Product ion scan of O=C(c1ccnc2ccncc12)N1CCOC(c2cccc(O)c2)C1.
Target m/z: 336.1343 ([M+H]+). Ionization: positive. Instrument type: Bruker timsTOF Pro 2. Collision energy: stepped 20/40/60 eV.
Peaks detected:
<pre>
336.135 100% = C19H18N3O3+
159.056 47% = C9H7N2O+
131.061 26% = C8H7N2+
129.045 18% = C8H5N2+
175.051 12%
130.053 12% = C8H6N2+
157.040 11% = C9H5N2O+
104.050 6% = C7H6N+
</pre>
Collision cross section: 172.3
